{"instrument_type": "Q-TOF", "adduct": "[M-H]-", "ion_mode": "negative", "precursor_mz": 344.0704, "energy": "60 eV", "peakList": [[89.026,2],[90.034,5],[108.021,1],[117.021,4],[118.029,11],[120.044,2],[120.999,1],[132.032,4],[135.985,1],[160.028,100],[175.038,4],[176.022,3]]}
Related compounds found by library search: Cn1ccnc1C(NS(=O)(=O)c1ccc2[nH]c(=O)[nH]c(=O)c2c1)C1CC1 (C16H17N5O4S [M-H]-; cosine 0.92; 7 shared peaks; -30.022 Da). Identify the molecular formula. C16H15N3O4S. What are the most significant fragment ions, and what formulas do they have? 160.028 C8H4N2O2-. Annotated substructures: sulfonamide; benzene ring; pyrimidine. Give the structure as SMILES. Cc1cccc(CNS(=O)(=O)c2ccc3[nH]c(=O)[nH]c(=O)c3c2)c1.
